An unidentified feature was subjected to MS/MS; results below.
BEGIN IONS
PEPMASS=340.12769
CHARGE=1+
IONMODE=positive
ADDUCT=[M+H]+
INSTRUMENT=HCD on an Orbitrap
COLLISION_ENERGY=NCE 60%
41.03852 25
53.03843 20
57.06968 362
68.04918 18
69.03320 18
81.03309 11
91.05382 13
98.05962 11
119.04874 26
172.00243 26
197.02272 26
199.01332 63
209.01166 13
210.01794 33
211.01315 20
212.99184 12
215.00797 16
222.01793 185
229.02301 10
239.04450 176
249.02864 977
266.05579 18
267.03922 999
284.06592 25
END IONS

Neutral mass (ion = [M+H]+): 340.12769 - 1.0073 = 339.1204 Da.
Formula: C16H19F2N3OS, -3.8 ppm, RDBE 8 (one of 34 candidates at 5 ppm).
Explaining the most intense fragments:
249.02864 C12H7F2N2S+, loss of C4H13NO
239.04450 C11H9F2N2S+, loss of C5H11NO
222.01793 C11H6F2NS+, loss of C5H14N2O
210.01794 C10H6F2NS+, loss of C6H14N2O
199.01332 C8H5F2N2S+, loss of C8H15NO
57.06968 C4H9+, loss of C12H11F2N3OS; butyl cation
Each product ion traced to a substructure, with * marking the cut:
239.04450 *C1CCN(c2nc3c(F)cc(F)cc3s2)C1
57.06968 *C(C)(C)C
Pretty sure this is CC(C)(C)NC(=O)C1CCN(c2nc3c(F)cc(F)cc3s2)C1 - formula checks out as C16H19F2N3OS.
